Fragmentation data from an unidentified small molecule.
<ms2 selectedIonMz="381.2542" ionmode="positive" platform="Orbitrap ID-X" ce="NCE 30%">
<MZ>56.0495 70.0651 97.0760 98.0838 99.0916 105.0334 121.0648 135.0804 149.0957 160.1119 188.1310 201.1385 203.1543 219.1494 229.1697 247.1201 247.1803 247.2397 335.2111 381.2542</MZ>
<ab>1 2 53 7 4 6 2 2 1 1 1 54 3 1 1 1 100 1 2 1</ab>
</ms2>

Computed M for [M+H]+: 381.2542 - 1.0073 = 380.2469
Even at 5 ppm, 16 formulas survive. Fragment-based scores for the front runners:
C24H32N2O2 +1.4 ppm, 99%
C21H33FN2O3 -1.6 ppm, 99%
C19H33ClN6 +3.7 ppm, 94%
Fragment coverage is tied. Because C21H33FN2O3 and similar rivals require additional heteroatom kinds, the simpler C24H32N2O2 is chosen (+1.4 ppm; RDBE 10).
Formulas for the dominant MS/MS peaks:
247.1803 C15H23N2O+, loss of C9H10O
203.1543 C13H19N2+, loss of C11H14O2
201.1385 C13H17N2+, loss of C11H16O2
105.0334 C7H5O+, loss of C17H28N2O; benzoyl
99.0916 C5H11N2+, loss of C19H22O2
98.0838 C5H10N2+, loss of C19H23O2
97.0760 C5H9N2+, loss of C19H24O2
Answer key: Eprazinone (C24H32N2O2); SMILES CCOC(CN1CCN(CC(C)C(=O)c2ccccc2)CC1)c1ccccc1
